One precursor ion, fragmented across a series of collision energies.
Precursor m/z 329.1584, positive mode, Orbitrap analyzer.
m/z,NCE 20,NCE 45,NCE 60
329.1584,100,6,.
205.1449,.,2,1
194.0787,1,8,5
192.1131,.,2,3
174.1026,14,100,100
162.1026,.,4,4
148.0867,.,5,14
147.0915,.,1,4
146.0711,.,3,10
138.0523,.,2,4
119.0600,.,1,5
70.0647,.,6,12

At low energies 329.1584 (C15H20F3N4O+) dominates the spectrum; 174.1026 (C10H12N3+) does so at high energies.
Question: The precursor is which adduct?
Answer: [M+H]+
Question: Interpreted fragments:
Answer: 174.1026 C10H12N3+; 148.0867 C8H10N3+; 146.0711 C8H8N3+; 70.0647 C4H8N+
Question: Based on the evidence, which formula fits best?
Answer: C15H19F3N4O
Question: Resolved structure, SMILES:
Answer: FC(F)(F)CCC(=O)N(C)C1CN(c2cc3c(nn2)CCC3)C1
